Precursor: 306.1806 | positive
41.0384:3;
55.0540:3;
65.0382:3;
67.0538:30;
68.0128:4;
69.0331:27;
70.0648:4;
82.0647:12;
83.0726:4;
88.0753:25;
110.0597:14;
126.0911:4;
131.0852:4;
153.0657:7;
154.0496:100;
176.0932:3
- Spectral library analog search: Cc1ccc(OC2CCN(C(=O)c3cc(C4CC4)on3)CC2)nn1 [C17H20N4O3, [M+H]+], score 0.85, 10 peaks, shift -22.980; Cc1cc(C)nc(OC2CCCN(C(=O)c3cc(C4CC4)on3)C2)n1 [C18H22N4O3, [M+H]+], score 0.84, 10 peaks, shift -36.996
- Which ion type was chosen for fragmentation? [M+H]+
- Neutral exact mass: 305.1739
- Formulas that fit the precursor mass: C11H24ClN7O (+0.8 ppm), C16H23N3O3 (-2.0 ppm), C11H23F4N3O2 (+2.2 ppm), C16H26ClF2N (+3.7 ppm); 8 CHNOPSFCl formulas within 5 ppm
- Which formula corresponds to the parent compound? C16H23N3O3
- Inferred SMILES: C1COCCN1C1(CNC(=O)c2cc(C3CC3)on2)CCC1
- Instrument: Orbitrap ID-X
- Collision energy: NCE 60
